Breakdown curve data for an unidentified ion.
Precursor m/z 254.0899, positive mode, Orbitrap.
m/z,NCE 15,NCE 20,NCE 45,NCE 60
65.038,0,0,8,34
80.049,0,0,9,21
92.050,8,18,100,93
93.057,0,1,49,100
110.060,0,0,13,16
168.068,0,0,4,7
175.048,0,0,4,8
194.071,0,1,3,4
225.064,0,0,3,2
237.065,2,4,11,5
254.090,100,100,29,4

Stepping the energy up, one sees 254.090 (C12H11F3N3+) lose its lead to 93.057 (C6H7N+).
adduct: [M+H]+
fragments: 237.065 C12H8F3N2+, 93.057 C6H7N+, 92.050 C6H6N+, 80.049 C5H6N+
formula: C12H10F3N3
smiles: FC(F)(F)c1ccnc(NCc2cccnc2)c1
